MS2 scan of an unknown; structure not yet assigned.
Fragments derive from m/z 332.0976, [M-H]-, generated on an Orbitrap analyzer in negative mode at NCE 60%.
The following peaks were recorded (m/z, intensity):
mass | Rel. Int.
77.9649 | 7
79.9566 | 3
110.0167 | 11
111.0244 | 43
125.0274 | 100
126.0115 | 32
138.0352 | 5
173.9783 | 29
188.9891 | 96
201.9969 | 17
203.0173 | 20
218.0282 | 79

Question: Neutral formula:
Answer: C14H20FNO5S
Question: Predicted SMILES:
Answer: CCOc1ccc(S(=O)(=O)NCC2(O)CCOCC2)cc1F
